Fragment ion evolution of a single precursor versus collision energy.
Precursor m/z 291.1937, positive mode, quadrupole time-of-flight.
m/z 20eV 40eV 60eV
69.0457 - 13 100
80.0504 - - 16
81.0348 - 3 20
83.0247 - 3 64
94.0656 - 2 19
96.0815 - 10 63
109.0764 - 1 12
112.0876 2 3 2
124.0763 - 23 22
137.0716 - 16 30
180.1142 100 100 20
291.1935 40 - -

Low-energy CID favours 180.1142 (C9H14N3O+), whereas high-energy CID favours 69.0457 (C3H5N2+).
Q: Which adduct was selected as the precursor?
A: [M+H]+
Q: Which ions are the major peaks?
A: 180.1142 C9H14N3O+; 137.0716 C7H9N2O+; 124.0763 C7H10NO+; 109.0764 C6H9N2+; 96.0815 C6H10N+; 94.0656 C6H8N+; 83.0247 C3H3N2O+; 80.0504 C5H6N+
Q: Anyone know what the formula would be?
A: C14H22N6O
Q: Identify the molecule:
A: 1-[(4-ethyl-5-methyl-4H-1,2,4-triazol-3-yl)methyl]-3-(3-methyl-1,2,4-oxadiazol-5-yl)piperidine
Q: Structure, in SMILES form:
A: CCn1c(C)nnc1CN1CCCC(c2nc(C)no2)C1
